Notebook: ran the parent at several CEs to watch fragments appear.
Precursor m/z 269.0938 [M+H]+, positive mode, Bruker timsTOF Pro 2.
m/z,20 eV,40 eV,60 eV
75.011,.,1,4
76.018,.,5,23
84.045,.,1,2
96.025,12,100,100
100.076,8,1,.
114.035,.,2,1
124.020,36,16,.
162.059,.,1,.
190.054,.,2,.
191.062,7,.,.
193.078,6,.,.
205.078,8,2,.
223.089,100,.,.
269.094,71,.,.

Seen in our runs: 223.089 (C11H12FN2O2+) tops the low-energy scan, 96.025 (C5H3FN+) tops the high-energy scan.
{"fragments": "223.089 C11H12FN2O2+; 124.020 C6H3FNO+; 96.025 C5H3FN+; 76.018 C5H2N+", "formula": "C12H13FN2O4", "name": "1-(5-fluoropyridine-2-carbonyl)-3-methoxypyrrolidine-3-carboxylic acid", "smiles": "COC1(C(=O)O)CCN(C(=O)c2ccc(F)cn2)C1"}
